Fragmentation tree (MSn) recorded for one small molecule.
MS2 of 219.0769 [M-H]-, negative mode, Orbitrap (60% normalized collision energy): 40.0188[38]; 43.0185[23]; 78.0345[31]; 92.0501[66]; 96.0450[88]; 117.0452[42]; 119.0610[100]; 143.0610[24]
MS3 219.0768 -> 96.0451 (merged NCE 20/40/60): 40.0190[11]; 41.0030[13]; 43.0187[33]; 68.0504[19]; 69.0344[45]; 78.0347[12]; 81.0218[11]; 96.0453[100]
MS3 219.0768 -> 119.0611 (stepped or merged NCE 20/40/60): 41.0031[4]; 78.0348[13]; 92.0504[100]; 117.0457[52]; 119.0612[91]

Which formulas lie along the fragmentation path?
C11H11N2O3- -(C6H5NO2)-> C5H6NO-
C11H11N2O3- -(C4H4O3)-> C7H7N2-
Formula: C11H12N2O3
Smiles: O=C(O)C1CCCN1C(=O)c1ccncc1
